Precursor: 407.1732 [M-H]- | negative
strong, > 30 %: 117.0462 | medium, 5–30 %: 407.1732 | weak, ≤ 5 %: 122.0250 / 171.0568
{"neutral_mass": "408.1798", "formula": "C22H24N4O4", "rdbe": "13", "name": "N-(4-cyanophenyl)-2-({[(2,3-dihydro-1,4-benzodioxin-6-yl)carbamoyl]methyl}(ethyl)amino)propanamide", "smiles": "CCN(CC(=O)Nc1ccc2c(c1)OCCO2)C(C)C(=O)Nc1ccc(C#N)cc1", "instrument": "Bruker timsTOF Pro 2", "collision_energy": "stepped 20/40/60 eV", "ccs": "204.8"}
